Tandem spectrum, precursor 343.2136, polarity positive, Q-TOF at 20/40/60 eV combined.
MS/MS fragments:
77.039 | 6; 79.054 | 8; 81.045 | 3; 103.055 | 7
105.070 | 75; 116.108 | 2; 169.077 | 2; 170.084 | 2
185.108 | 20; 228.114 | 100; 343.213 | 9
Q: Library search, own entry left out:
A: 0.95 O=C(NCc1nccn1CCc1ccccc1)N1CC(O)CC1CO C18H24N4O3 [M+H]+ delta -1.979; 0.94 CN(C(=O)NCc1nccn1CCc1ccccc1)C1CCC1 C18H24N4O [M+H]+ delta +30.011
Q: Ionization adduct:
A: [M+H]+
Q: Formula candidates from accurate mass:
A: C13H32Cl2N6 (-0.7 ppm), C19H26N4O2 (+2.2 ppm), C13H31ClN4O4 (+8.6 ppm), C24H26N2 (-9.6 ppm); 33 CHNOPSFCl formulas within 10 ppm
Q: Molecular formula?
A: C19H26N4O2
Q: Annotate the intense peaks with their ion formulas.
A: 228.114 C13H14N3O+; 185.108 C12H13N2+; 105.070 C8H9+
Q: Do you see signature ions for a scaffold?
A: 77.039 = phenyl
Q: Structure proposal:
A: CCC1COCCN1C(=O)NCc1nccn1CCc1ccccc1
